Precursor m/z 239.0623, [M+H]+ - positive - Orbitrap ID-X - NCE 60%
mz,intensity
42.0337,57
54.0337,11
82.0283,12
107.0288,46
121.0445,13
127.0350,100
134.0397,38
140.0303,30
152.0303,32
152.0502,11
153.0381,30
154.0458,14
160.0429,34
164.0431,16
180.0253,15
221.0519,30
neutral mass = 238.0554
candidate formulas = C16H11Cl (+0.4 ppm), C11H8F2N2O2 (-1.5 ppm), C14H7FN2O (+3.3 ppm), C6H14N4O2S2 (-3.3 ppm), C7H15N2O3PS (+3.9 ppm); 9 CHNOPSFCl formulas within 5 ppm
formula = C11H8F2N2O2
neutral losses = H2O (water) to 221.0519
smiles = Cn1cc(C(=O)O)c(-c2ccc(F)cc2F)n1
